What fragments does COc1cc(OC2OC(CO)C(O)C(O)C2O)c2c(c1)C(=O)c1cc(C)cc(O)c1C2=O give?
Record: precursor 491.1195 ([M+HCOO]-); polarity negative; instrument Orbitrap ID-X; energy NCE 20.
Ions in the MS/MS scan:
| m/z | rel. int. | ion |
|---|---|---|
| 283.0609 | 100 | C16H11O5- |
| 297.0769 | 2 | C17H13O5- |
| 307.0612 | 2 | C18H11O5- |
| 325.0717 | 8 | C18H13O6- |
